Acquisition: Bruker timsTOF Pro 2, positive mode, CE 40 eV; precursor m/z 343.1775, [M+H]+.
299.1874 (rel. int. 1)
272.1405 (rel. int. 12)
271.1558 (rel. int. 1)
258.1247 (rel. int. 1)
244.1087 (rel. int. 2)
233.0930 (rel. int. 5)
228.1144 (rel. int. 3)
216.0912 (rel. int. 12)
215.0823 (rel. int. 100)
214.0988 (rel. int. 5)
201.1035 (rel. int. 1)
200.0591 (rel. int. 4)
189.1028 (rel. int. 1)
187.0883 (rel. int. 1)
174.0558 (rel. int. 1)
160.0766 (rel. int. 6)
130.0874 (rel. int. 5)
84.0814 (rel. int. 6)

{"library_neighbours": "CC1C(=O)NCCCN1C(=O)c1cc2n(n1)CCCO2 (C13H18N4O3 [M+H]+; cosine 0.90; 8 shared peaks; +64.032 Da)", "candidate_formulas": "C18H22N4O3 (+3.0 ppm), C14H26F3N2O2P (+5.3 ppm), C11H19FN10O2 (+7.5 ppm), C15H28F2O4S (+7.6 ppm), C15H23F5N2O (-8.3 ppm); 46 CHNOPSFCl formulas within 10 ppm", "formula": "C18H22N4O3", "smiles": "COc1cccc(-c2nc(C(=O)N3CCCNC(=O)C3C)c(C)[nH]2)c1"}
